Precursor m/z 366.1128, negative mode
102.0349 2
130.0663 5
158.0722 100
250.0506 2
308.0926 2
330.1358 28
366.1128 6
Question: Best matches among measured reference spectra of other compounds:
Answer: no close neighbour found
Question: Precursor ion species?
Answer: [M+Cl]-
Question: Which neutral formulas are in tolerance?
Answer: C19H17N5O (+0.3 ppm), C12H27Cl2N3O3 (+1.4 ppm), C9H23FN5O5P (+4.0 ppm); 23 CHNOPSFCl formulas within 5 ppm
Question: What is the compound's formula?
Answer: C19H17N5O
Question: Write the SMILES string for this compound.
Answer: C(Cn1nc(-c2ccncc2)cc1C)NC(=O)c1cccc(C#N)c1
Question: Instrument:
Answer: Orbitrap ID-X, MSn scans merged into one pseudo-MS2
Question: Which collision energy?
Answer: NCE 15/20/40/60 merged
